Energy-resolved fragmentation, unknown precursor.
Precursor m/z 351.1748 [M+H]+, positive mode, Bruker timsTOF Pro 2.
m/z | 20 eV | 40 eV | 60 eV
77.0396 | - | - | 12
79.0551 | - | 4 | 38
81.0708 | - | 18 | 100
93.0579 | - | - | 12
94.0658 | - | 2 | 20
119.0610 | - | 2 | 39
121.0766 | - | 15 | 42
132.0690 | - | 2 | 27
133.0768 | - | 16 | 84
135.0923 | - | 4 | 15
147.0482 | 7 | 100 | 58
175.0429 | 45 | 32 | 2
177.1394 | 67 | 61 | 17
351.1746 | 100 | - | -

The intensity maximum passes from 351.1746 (C18H27N2O3S+) at low energy to 81.0708 (C6H9+) at high energy.
- Assign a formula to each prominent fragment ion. 177.1394 C11H17N2+, 175.0429 C7H11O3S+, 147.0482 C6H11O2S+, 135.0923 C8H11N2+, 133.0768 C8H9N2+, 132.0690 C8H8N2+, 121.0766 C7H9N2+, 119.0610 C7H7N2+
- Based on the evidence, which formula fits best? C18H26N2O3S
- State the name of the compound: 3-{2-oxo-2-[3-(propan-2-yl)-1,2,3,4-tetrahydroquinoxalin-1-yl]ethyl}-1lambda6-thiane-1,1-dione
- Deduced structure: CC(C)C1CN(C(=O)CC2CCCS(=O)(=O)C2)c2ccccc2N1
